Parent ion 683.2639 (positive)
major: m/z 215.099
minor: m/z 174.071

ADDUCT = [2M+H]+
FORMULA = C17H16FN5O2
PRECURSOR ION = C34H33F2N10O4+
SMILES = COC(=O)c1ncn(Cc2nn(-c3ccc(F)cc3)c3c2CCC3)n1
NAME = methyl 1-{[1-(4-fluorophenyl)-1H,4H,5H,6H-cyclopenta[c]pyrazol-3-yl]methyl}-1H-1,2,4-triazole-3-carboxylate
INSTRUMENT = Bruker timsTOF Pro 2
COLLISION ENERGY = 60 eV
CCS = 262.2
